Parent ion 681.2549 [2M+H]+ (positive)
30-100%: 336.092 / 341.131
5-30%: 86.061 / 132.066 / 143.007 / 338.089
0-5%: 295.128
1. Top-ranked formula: C16H18F2N2O4
2. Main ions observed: 341.131 C16H19F2N2O4+; 132.066 C5H10NO3+; 86.061 C4H8NO+
3. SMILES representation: O=C(O)C1CN(C(=O)NC2CC(c3cc(F)cc(F)c3)C2)CCO1
4. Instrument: Bruker timsTOF Pro 2
5. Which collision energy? stepped 20/40/60 eV
6. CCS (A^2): 240.4
